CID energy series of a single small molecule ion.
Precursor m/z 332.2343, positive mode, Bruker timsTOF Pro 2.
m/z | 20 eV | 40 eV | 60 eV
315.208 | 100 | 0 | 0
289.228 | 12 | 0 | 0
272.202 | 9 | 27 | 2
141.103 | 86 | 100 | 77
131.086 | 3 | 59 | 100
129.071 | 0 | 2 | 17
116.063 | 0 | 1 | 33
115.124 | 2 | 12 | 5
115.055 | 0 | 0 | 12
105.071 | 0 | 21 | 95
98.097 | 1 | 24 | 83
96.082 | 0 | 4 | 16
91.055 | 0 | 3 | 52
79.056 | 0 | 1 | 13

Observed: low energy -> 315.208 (C19H27N2O2+) base peak; high energy -> 131.086 (C10H11+) base peak.
ADDUCT	[M+H]+
FRAGMENTS	315.208 C19H27N2O2+; 289.228 C18H29N2O+; 272.202 C18H26NO+; 141.103 C7H13N2O+; 131.086 C10H11+; 129.071 C10H9+; 116.063 C9H8+; 115.124 C6H15N2+
FORMULA	C19H29N3O2
NAME	({1-[5-(4-methylphenyl)pentanoyl]piperidin-2-yl}methyl)urea
SMILES	Cc1ccc(CCCCC(=O)N2CCCCC2CNC(N)=O)cc1
